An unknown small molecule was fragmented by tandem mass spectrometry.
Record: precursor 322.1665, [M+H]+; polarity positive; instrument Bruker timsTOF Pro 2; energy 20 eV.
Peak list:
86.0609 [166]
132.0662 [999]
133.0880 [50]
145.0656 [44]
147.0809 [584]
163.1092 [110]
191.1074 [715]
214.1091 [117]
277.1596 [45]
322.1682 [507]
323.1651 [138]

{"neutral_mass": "321.1576", "precursor_ion": "C17H24NO5+", "fragments": "214.1091 C10H16NO4+; 191.1074 C12H15O2+; 147.0809 C10H11O+; 145.0656 C10H9O+; 132.0662 C5H10NO3+; 86.0609 C4H8NO+", "formula": "C17H23NO5", "rdbe": "7", "groups": "carboxylic acid, amide, methoxy, benzene ring, morpholine", "smiles": "COc1ccc(CCCCC(=O)N2CCOC(C(=O)O)C2)cc1"}
